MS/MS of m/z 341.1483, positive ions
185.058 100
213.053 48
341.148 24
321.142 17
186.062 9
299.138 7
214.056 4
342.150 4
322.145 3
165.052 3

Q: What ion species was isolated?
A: [M+H]+
Q: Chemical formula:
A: C17H19F3N2O2
Q: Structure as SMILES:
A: CC(=O)N1CCN(C(=O)C2(c3cccc(C(F)(F)F)c3)CC2)CC1
Q: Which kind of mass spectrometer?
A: Bruker timsTOF Pro 2
Q: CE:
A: 20 eV
